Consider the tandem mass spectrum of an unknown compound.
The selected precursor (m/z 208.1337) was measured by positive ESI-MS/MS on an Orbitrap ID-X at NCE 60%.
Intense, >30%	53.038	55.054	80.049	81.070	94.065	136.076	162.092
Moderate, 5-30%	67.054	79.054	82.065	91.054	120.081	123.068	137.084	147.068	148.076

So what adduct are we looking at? [M+H]+
What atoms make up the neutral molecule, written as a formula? C12H17NO2
Notes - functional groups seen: pyridine
Putative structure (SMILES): c1(C2CCCCC2)cc(C)cc(=O)n1O
Library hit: Ciclopirox
